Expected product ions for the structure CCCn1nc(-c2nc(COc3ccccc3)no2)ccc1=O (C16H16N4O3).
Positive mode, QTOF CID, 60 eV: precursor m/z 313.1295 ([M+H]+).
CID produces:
67.0293 4 C3H3N2+
77.0386 100 C6H5+
79.0546 7 C6H7+
80.0131 6 C4H2NO+
80.0492 3
95.0133 5
95.0241 13 C4H3N2O+
97.0394 5 C4H5N2O+
102.0338 4
104.0498 11
119.0607 7 C7H7N2+
120.0447 6 C7H6NO+
122.0367 5
123.0193 13
132.0450 9
133.0530 5 C6H5N4+
